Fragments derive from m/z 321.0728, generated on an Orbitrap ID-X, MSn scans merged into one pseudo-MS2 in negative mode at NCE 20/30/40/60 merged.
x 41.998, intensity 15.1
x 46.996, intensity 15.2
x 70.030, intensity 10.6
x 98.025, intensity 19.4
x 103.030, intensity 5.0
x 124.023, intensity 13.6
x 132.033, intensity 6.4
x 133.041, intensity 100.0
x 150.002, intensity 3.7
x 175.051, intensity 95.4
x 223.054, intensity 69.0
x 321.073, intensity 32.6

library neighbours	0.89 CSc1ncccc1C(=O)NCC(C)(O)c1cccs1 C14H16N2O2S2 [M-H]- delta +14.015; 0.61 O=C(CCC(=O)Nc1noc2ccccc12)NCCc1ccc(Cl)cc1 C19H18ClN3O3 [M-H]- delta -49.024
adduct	[M-H]-
formula	C15H18N2O2S2
fragments	223.054 C10H11N2O2S-; 175.051 C9H7N2O2-; 133.041 C7H5N2O-
diagnostic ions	41.998 = cyanate
rdbe	8
smiles	CSc1ncccc1C(=O)NCC(C)(O)Cc1ccsc1
name	N-{2-hydroxy-2-[(thiophen-3-yl)methyl]propyl}-2-(methylsulfanyl)pyridine-3-carboxamide
